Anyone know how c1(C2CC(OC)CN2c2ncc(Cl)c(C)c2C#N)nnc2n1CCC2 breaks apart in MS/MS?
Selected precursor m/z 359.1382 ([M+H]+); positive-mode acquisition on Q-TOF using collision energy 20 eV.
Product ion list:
110.072   19 C5H8N3+; 218.049   10 C11H9ClN3+; 250.075   84 C12H13ClN3O+; 359.139   100 C17H20ClN6O+
